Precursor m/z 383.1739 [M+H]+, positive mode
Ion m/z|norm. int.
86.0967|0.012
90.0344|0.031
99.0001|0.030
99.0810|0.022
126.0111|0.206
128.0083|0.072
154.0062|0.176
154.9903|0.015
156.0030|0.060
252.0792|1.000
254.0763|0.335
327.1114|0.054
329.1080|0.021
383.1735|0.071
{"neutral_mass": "382.1659", "candidate_formulas": "C19H27ClN2O4 (+1.8 ppm), C13H19F5N8 (+3.5 ppm), C24H27ClO2 (-8.7 ppm); 89 CHNOPSFCl formulas within 10 ppm", "formula": "C19H27ClN2O4", "smiles": "c1cc(NC(=O)CC(C)(C)C)cc(C(=O)N(CC(=O)O)C(C)CC)c1Cl", "instrument": "Bruker timsTOF Pro 2", "collision_energy": "stepped 20/40/60 eV", "ccs": "193.3"}
